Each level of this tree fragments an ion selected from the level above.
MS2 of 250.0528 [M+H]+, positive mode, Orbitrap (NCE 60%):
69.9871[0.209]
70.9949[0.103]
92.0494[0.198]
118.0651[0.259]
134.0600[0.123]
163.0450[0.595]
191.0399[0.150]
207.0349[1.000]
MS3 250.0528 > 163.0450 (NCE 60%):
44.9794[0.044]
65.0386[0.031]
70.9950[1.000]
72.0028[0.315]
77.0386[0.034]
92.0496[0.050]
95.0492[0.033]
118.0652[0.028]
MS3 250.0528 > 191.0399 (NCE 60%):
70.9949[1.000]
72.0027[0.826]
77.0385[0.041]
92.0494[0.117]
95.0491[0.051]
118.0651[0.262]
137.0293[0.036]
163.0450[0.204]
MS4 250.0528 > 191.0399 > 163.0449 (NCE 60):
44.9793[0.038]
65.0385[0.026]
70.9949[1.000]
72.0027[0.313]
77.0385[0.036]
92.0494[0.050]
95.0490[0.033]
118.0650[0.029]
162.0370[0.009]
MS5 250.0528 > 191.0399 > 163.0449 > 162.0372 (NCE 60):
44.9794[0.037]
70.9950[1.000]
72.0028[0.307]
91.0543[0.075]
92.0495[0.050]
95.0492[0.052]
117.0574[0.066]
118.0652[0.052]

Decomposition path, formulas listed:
C12H12NO3S+ -(C3H3O3)-> C9H9NS+
C12H12NO3S+ -(C2H3O2)-> C10H9NOS+ -(CO)-> C9H9NS+ -(H)-> C9H8NS+
Predicted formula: C12H11NO3S
Predicted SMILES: COc1ccc(-c2nc(C)c(C(=O)O)s2)cc1
